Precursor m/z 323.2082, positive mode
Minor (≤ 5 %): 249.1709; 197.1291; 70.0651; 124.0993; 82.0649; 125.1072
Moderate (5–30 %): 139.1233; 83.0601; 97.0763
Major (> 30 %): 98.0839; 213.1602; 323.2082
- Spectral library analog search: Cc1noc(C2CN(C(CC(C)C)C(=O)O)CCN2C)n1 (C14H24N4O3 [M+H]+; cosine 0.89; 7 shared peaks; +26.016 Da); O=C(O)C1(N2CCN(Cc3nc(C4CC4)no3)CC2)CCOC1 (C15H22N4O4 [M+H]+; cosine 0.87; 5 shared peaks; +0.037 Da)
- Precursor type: [M+H]+
- Suggest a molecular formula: C16H26N4O3
- Best-matching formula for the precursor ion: C16H27N4O3+
- SMILES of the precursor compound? CCOC(=O)C(CC)N1CCN(Cc2noc(C3CC3)n2)CC1
- MS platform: Bruker timsTOF Pro 2
- Collision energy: 20/40/60 eV combined
- Collision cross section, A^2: 182.5
